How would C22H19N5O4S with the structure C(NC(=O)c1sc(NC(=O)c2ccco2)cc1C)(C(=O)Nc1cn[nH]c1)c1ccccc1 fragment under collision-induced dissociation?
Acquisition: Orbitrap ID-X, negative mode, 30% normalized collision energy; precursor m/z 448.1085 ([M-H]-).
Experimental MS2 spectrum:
pk 108.0199 9 "C4H2N3O-", pk 206.0276 100 "C10H8NO2S-", pk 241.0727 9 "C12H9N4O2-"
